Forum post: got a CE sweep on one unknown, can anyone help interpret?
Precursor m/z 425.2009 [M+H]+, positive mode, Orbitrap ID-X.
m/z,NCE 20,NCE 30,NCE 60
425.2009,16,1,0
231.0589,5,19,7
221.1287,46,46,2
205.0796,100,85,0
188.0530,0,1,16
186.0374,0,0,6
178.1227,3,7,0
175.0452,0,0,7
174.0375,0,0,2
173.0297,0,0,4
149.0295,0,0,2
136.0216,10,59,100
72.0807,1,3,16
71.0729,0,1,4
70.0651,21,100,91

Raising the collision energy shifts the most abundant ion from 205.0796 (C11H13N2S+) to 136.0216 (C7H6NS+).
Exercise: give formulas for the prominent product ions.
231.0589 C12H11N2OS+; 221.1287 C12H17N2O2+; 205.0796 C11H13N2S+; 188.0530 C11H10NS+; 136.0216 C7H6NS+; 72.0807 C4H10N+; 70.0651 C4H8N+
Which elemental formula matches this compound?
C23H28N4O2S
Proposed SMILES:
c1cccc2nc(C3CCCN3C(=O)NCc3cccc(OCCN(C)C)c3)sc12
